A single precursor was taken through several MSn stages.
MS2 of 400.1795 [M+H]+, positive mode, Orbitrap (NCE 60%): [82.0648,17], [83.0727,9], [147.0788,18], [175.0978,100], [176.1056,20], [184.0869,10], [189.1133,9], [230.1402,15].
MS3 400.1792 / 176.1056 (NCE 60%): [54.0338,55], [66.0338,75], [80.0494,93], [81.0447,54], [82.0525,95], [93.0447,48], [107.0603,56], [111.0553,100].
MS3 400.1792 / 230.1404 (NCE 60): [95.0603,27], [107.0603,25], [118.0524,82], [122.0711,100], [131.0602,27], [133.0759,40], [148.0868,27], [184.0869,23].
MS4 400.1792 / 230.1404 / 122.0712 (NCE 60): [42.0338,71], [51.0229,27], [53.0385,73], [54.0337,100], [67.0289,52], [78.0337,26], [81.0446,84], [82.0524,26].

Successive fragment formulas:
C20H26N5O2S+, minus C11H14NO2S gives C9H12N4+
C20H26N5O2S+, minus C8H10O2S gives C12H16N5+
formula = C20H25N5O2S
smiles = Cc1cc(N2CCC(N(C)S(=O)(=O)Cc3ccccc3)C2)n2nc(C)cc2n1
name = N-(1-{2,5-dimethylpyrazolo[1,5-a]pyrimidin-7-yl}pyrrolidin-3-yl)-N-methyl-1-phenylmethanesulfonamide
